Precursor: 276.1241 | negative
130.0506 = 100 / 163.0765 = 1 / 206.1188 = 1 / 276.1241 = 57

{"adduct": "[M-H]-", "formula": "C15H19NO4", "fragments": "130.0506 C5H8NO3-", "smiles": "Cc1ccccc1CCC(=O)N1CCOC(C(=O)O)C1", "name": "4-[3-(2-methylphenyl)propanoyl]morpholine-2-carboxylic acid", "instrument": "Bruker timsTOF Pro 2", "collision_energy": "20/40/60 eV combined", "ccs": "234.7"}
